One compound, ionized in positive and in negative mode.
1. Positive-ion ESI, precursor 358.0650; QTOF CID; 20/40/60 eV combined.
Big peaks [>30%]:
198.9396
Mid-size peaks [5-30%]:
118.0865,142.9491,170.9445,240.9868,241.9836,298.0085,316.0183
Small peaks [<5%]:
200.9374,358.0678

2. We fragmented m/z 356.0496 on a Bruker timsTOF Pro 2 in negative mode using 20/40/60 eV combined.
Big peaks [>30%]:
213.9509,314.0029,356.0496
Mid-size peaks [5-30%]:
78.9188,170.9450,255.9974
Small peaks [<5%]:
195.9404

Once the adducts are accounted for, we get 357.0577 from 358.0650 as [M+H]+, 357.0569 from 356.0496 as [M-H]-.
1. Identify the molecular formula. C15H20BrNO4
2. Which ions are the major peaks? from the [M+H]+ precursor, 298.0085 C12H13BrNO3+; 241.9836 C9H9BrNO2+; 240.9868 C10H10BrO2+; 198.9396 C7H4BrO2+; 142.9491 C5H4Br+
3. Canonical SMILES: CC(C)Oc1cc(Br)ccc1C(=O)NC(C)C(C)C(=O)O
